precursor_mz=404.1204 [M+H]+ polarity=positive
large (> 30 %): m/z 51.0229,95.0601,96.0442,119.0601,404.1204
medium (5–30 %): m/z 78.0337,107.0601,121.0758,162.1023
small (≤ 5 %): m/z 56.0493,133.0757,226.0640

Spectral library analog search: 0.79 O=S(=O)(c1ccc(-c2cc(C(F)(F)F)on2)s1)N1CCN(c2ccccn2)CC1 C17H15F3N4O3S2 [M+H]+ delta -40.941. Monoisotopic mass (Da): 403.1137. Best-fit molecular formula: C18H21N5O2S2. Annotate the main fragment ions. 162.1023 C9H12N3+, 121.0758 C7H9N2+, 119.0601 C7H7N2+, 107.0601 C6H7N2+, 95.0601 C5H7N2+, 78.0337 C5H4N+, 51.0229 C4H3+. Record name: 1-{[4-(1-ETHYL-1H-PYRAZOL-5-YL)THIOPHEN-2-YL]SULFONYL}-4-(PYRIDIN-2-YL)PIPERAZINE. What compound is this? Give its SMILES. O=S(=O)(c1cc(-c2ccnn2CC)cs1)N1CCN(c2ccccn2)CC1. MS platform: Orbitrap ID-X, MSn scans merged into one pseudo-MS2. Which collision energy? merged NCE 20/40/45/60.
